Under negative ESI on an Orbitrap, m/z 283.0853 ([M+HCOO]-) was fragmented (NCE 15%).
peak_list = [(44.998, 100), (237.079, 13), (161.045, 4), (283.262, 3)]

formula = C9H18O5S
fragments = 237.079 C9H17O5S-; 161.045 C6H9O5-
neutral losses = CH2O2 (formic acid from the adduct) to 237.079
smiles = CC(C)SC1OC(CO)C(O)C(O)C1O
name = IPTG
